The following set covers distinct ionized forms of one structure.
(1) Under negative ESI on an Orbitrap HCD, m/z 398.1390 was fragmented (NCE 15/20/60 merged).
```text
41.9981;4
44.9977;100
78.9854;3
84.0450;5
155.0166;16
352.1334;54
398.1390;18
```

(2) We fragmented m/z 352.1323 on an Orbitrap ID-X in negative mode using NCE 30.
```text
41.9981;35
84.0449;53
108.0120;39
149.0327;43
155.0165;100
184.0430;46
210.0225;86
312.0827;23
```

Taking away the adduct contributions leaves 353.1408 from 398.1390 as [M+HCOO]-, 353.1396 from 352.1323 as [M-H]-.
{"formula": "C16H23N3O4S", "fragments": "from the [M+HCOO]- precursor, 352.1334 C16H22N3O4S-; 155.0166 C7H7O2S-; 84.0450 C4H6NO-; 41.9981 CNO-", "name": "1-[(4-methanesulfonylphenyl)methyl]-3-[1-(2-oxopyrrolidin-1-yl)propan-2-yl]urea", "smiles": "CC(CN1CCCC1=O)NC(=O)NCc1ccc(S(C)(=O)=O)cc1"}
